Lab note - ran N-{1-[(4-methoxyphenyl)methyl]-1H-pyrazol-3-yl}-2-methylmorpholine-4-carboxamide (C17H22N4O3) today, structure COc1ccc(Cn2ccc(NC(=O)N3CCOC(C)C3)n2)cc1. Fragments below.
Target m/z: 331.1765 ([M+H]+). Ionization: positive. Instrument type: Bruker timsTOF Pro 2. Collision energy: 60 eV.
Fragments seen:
Faint [<5%]: [106.042]
Moderate [5-30%]: [77.039 / 91.054 / 78.047]
Intense [>30%]: [121.065]
